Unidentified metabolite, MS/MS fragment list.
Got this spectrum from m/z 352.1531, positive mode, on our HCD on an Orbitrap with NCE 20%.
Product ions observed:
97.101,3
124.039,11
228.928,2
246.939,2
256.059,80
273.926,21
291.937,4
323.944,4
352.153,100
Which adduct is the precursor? [M+H]+
Chemical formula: C16H21F4NO3
Structure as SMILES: O=C(NC1CCCCCC1)c1ccc(COCC(F)(F)C(F)F)o1
